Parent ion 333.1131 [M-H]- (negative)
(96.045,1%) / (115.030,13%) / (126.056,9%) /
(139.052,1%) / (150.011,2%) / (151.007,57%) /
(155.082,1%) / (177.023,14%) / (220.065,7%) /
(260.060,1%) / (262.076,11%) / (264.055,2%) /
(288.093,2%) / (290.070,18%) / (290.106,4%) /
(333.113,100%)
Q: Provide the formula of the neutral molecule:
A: C16H19ClN4O2
Q: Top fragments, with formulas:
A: 290.070 C14H13ClN3O2-, 262.076 C13H13ClN3O-, 177.023 C9H6ClN2-, 151.007 C7H4ClN2-, 115.030 C7H3N2-
Q: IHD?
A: 9
Q: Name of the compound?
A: 3-[4-(3-chloro-4-cyanophenyl)piperazin-1-yl]oxolane-3-carboxamide
Q: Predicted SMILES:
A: c1c(N2CCN(C3(C(N)=O)CCOC3)CC2)ccc(C#N)c1Cl
Q: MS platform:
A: Bruker timsTOF Pro 2
Q: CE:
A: 20/40/60 eV combined
Q: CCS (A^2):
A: 181.3
